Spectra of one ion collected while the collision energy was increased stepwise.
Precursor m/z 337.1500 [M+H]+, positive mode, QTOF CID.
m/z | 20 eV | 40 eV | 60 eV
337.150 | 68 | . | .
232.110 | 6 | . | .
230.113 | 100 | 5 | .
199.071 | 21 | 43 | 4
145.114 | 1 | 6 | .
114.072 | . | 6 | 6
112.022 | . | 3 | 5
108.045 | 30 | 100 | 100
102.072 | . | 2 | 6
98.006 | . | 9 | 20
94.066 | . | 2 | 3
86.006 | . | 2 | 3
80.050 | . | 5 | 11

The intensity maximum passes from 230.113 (C10H17FN3S+) at low energy to 108.045 (C6H6NO+) at high energy.
Formula: C16H21FN4OS
Smiles: c1cc(C(=O)N(C)CC2CC(F)CN2Cc2nccs2)c(C)[nH]1
